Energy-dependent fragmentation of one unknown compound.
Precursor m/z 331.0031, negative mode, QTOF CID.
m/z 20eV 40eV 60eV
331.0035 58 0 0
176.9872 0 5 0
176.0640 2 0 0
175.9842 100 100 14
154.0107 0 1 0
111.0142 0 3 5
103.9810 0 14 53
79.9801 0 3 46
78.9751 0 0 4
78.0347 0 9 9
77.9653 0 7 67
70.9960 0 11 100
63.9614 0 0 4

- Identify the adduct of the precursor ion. [M-H]-
- Which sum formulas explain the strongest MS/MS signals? 175.9842 C5H6NO2S2-; 79.9801 H2NO2S-; 77.9653 NO2S-
- Predicted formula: C12H10F2N2O3S2
- Suggested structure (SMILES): Cc1cc(S(N)(=O)=O)sc1C(=O)Nc1ccc(F)c(F)c1
- Molecule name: N-(3,4-difluorophenyl)-3-methyl-5-sulfamoylthiophene-2-carboxamide
